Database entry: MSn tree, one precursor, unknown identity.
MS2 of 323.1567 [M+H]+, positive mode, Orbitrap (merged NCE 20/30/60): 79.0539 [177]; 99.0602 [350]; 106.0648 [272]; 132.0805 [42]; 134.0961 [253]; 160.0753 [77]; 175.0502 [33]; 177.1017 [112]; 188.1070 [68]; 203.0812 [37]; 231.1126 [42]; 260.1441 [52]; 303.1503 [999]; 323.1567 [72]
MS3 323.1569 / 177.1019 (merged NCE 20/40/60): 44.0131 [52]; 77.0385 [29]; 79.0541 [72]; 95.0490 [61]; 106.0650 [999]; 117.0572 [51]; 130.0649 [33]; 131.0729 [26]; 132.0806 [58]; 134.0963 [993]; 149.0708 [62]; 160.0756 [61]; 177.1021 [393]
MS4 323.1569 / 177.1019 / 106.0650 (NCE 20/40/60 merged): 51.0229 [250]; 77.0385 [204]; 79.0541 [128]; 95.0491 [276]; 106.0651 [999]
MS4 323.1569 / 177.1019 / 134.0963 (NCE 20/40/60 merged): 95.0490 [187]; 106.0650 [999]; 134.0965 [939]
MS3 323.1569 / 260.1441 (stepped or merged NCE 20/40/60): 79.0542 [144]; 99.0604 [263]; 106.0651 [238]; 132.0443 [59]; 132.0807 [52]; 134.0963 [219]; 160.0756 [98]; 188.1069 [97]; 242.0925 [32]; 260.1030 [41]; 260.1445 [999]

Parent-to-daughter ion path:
C17H21F2N2O2+, minus C7H8F2O gives C10H13N2O+, minus C3H5NO gives C7H8N+
C17H21F2N2O2+, minus C7H8F2O gives C10H13N2O+, minus CHNO gives C9H12N+
C17H21F2N2O2+, minus CH2FNO gives C16H19FNO+
FORMULA: C17H20F2N2O2
SMILES: c12c(C(N)=O)cccc1N(C(=O)C1CCC(F)(F)CC1)CCC2
